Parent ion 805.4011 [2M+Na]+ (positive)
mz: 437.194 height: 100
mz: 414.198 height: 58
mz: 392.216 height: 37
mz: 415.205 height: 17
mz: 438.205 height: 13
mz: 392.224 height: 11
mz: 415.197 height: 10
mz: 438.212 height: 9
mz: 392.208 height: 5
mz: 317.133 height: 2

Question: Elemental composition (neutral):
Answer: C21H27F2N3O2
Question: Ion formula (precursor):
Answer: C42H54F4N6NaO4+
Question: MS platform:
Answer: Bruker timsTOF Pro 2
Question: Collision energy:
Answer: 20 eV
Question: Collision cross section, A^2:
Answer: 266.3
